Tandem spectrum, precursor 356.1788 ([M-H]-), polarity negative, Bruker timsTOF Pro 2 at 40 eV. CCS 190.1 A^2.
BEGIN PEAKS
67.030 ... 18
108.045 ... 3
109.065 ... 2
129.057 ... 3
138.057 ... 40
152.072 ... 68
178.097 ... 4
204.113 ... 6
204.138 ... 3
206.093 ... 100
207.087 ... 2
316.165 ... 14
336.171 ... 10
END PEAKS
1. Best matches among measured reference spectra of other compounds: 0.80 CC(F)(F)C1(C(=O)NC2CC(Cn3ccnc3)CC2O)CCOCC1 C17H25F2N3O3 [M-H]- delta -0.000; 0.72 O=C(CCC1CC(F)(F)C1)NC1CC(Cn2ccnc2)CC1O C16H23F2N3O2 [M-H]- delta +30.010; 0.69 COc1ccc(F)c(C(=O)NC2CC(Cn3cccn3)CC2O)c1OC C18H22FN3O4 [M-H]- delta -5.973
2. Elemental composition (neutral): C17H25F2N3O3
3. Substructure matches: amide; alcohol; pyrazole
4. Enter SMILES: CC(F)(F)C1(C(=O)NC2CC(Cn3cccn3)CC2O)CCOCC1
